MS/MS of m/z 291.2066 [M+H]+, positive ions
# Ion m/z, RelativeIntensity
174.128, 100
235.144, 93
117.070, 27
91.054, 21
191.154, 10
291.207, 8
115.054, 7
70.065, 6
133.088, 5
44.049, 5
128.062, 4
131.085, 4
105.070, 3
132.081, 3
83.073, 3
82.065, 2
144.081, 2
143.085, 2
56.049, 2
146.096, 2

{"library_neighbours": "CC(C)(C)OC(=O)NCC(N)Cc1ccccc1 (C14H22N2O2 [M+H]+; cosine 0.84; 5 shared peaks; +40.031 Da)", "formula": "C17H26N2O2", "fragments": "235.144 C13H19N2O2+, 174.128 C12H16N+, 117.070 C9H9+", "diagnostic_ions": "91.054 = benzyl/tropylium", "smiles": "CN1CC(NC(=O)OC(C)(C)C)CC(c2ccccc2)C1", "instrument": "Orbitrap ID-X, MSn scans merged into one pseudo-MS2", "collision_energy": "merged NCE 15/20/40/60"}
